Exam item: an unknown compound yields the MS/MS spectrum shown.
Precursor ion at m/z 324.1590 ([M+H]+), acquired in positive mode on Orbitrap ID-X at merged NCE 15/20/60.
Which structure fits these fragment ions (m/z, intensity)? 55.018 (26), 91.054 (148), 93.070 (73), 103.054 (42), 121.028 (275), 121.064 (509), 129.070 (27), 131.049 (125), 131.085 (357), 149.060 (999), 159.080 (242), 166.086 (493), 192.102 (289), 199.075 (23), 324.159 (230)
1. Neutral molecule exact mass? 323.1521
2. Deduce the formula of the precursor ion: C20H22NO3+
3. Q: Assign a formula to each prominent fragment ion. 192.102 C11H14NO2+; 166.086 C9H12NO2+; 149.060 C9H9O2+; 131.085 C10H11+; 121.064 C8H9O+
4. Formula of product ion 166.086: C9H12NO2+
5. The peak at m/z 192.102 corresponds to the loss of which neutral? C9H8O
6. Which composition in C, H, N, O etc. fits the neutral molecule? C20H21NO3
7. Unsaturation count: 11
8. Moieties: amide, benzene ring, furan
9. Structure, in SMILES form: CCOc1ccccc1C(=O)NC(C)Cc1cc2ccccc2o1
